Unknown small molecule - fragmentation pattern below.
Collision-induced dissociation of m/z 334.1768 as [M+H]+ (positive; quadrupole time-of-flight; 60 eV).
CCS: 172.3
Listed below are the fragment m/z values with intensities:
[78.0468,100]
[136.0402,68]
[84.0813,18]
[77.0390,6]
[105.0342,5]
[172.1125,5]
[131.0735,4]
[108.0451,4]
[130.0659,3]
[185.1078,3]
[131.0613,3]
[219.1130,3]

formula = C17H23N3O4
smiles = O=C(C1CCCCN1Cc1ccccc1[N+](=O)[O-])N1CCOCC1
